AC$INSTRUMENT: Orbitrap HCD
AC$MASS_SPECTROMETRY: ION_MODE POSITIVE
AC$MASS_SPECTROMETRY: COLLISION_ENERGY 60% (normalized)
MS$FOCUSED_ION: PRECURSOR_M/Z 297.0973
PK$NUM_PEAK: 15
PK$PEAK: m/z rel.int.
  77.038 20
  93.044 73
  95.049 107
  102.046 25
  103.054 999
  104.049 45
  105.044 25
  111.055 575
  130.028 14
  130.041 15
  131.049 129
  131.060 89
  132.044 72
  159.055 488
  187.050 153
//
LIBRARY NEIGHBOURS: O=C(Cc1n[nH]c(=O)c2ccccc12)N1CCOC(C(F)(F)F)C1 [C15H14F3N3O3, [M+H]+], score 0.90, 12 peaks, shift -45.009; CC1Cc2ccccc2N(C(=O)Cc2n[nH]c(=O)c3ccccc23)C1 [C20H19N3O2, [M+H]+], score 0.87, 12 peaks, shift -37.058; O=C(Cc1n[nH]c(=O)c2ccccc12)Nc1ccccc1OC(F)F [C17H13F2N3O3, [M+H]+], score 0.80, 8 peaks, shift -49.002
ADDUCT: [M+H]+
CANDIDATE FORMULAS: C10H21ClN4S2 (+1.4 ppm), C15H12N4O3 (-3.1 ppm), C8H17F4N2O3P (-4.3 ppm), C9H17ClN4O5 (+4.3 ppm), C8H17N4O6P (+4.9 ppm); 21 CHNOPSFCl formulas within 5 ppm
FORMULA: C15H12N4O3
FRAGMENTS: 187.050 C10H7N2O2+; 159.055 C9H7N2O+; 131.060 C8H7N2+; 111.055 C5H7N2O+; 93.044 C5H5N2+
SMILES: O=C(Cc1n[nH]c(=O)c2ccccc12)Nc1ccc[nH]c1=O
